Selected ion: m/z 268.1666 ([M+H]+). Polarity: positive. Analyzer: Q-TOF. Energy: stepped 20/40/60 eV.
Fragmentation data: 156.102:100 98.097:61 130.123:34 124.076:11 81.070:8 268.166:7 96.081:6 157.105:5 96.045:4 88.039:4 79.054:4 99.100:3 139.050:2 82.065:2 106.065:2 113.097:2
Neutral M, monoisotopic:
267.1583
Precursor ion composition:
C13H22N3O3+
What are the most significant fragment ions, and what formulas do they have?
156.102 C8H14NO2+; 130.123 C7H16NO+; 124.076 C7H10NO+; 98.097 C6H12N+; 81.070 C6H9+
Q: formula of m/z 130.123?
C7H16NO+
Loss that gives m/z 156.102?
C5H8N2O
State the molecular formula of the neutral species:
C13H21N3O3
double_bond_equivalents:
5
Groups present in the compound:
methoxy; urea; piperidine
Library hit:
4-(methoxymethyl)-N-[(3-methyl-1,2-oxazol-5-yl)methyl]piperidine-1-carboxamide
Give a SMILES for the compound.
COCC1CCN(C(=O)NCc2cc(C)no2)CC1
